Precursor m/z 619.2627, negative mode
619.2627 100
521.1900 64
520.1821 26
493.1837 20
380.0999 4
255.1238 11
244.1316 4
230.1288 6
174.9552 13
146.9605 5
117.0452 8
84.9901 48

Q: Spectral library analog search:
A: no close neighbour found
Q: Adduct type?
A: [M-H]-
Q: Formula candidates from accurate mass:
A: C32H51Cl2FO2S2 (+1.3 ppm), C25H44F4N4O5S2 (+1.7 ppm), C33H35F3N6O3 (-3.7 ppm), C24H42FN8O6PS (+4.9 ppm); 323 CHNOPSFCl formulas within 5 ppm
Q: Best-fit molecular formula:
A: C33H35F3N6O3
Q: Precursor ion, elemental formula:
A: C33H34F3N6O3-
Q: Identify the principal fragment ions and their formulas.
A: 230.1288 C13H16N3O-, 117.0452 C7H5N2-, 84.9901 CF3O-
Q: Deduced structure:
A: CC(C)CCNC(=O)c1ccc2c(c1)nc(Nc1n[nH]c3ccc(-c4ccccc4OC(F)(F)F)cc13)n2C1CCC(O)CC1
Q: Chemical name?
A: IRAK inhibitor 4
Q: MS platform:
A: Orbitrap ID-X
Q: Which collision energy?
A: NCE 20/45/60 merged
